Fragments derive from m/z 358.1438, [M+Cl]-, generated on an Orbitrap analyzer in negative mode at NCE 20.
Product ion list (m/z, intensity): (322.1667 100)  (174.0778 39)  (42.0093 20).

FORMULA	C18H21N5O
SMILES	OC(CNc1nnnn1-c1ccc(C)cc1)c1cc(C)cc(C)c1
